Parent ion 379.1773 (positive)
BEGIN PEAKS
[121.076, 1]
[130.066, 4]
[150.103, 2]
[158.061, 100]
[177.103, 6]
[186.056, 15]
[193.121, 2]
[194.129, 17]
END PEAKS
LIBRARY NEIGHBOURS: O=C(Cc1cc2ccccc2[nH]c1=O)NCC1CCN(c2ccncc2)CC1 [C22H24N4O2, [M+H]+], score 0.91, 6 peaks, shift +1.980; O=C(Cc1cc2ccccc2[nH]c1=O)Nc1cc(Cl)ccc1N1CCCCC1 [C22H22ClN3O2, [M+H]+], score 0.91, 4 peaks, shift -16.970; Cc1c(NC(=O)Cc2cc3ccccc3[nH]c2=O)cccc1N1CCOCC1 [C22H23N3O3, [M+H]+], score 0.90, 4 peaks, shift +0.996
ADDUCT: [M+H]+
FORMULA: C21H22N4O3
FRAGMENTS: 194.129 C10H16N3O+, 186.056 C11H8NO2+, 177.103 C10H13N2O+, 158.061 C10H8NO+, 130.066 C9H8N+
SMILES: O=C(Cc1cc2ccccc2[nH]c1=O)NCc1ccnc(N2CCOCC2)c1
INSTRUMENT: Bruker timsTOF Pro 2
COLLISION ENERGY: 40 eV
CCS: 193.3
